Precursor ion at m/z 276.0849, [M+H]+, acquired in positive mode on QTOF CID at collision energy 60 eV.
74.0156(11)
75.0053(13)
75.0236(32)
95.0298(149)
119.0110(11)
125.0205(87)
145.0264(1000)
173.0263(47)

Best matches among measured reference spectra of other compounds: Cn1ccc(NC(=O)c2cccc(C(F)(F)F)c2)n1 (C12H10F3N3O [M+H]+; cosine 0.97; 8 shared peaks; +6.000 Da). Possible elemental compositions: C12H12F3NO3 (+2.5 ppm), C9H19ClFNO3S (+6.6 ppm), C15H11F2NO2 (+6.7 ppm), C9H16F3NO3S (-9.7 ppm), C10H12ClF2N5 (+9.8 ppm); 31 CHNOPSFCl formulas within 10 ppm. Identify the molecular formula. C12H12F3NO3. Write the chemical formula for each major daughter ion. 145.0264 C7H4F3+. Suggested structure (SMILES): CC(C(=O)O)N(C)C(=O)c1ccc(C(F)(F)F)cc1.
